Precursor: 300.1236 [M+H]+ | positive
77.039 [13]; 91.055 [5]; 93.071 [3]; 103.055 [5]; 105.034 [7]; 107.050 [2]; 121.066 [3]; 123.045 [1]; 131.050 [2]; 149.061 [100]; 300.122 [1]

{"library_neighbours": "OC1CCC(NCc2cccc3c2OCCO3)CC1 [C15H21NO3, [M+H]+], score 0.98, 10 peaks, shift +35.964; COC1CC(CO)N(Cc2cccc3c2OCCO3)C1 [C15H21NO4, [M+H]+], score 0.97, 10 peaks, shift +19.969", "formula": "C17H17NO4", "precursor_ion": "C17H18NO4+", "smiles": "O=C(O)c1ccc(CNCc2cccc3c2OCCO3)cc1", "instrument": "Bruker timsTOF Pro 2", "collision_energy": "20/40/60 eV combined", "ccs": "173.2"}
